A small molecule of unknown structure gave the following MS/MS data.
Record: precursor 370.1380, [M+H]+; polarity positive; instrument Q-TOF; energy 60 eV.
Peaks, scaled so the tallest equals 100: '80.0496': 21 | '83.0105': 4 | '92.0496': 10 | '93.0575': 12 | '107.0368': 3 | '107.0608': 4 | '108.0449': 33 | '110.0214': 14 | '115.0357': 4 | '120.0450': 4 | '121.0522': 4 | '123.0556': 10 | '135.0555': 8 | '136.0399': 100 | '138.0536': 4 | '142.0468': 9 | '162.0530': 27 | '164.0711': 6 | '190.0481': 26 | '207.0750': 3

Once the [M+H]+ adduct is accounted for, M = 370.1380 - 1.0073 = 369.1307 Da.
Formula: C17H18F3N3O3, +1.9 ppm, RDBE 9 (one of 94 candidates at 10 ppm).
The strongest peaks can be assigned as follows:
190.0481 C8H7F3NO+, loss of C9H12N2O2
162.0530 C7H7F3N+, loss of C10H12N2O3
108.0449 C6H6NO+, loss of C11H13F3N2O2
93.0575 C6H7N+, loss of C11H12F3N2O3
80.0496 C5H6N+, loss of C12H13F3N2O3
Bond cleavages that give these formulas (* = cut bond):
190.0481 *Cc1ccc(OCC(F)(F)F)nc1
80.0496 *c1ccc(*)nc1
Conclusion: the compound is CCOc1nc(C)ccc1C(=O)NCc1ccc(OCC(F)(F)F)nc1, formula C17H18F3N3O3.
